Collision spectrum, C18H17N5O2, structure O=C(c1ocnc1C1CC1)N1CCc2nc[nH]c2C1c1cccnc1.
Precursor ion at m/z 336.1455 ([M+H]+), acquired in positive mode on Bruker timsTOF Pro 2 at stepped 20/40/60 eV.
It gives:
336.146|1.00 (C18H18N5O2+),155.061|0.30 (C10H7N2+),172.088|0.29 (C10H10N3+),184.088|0.15 (C11H10N3+),199.098|0.12 (C11H11N4+),200.106|0.11,145.077|0.10 (C9H9N2+)
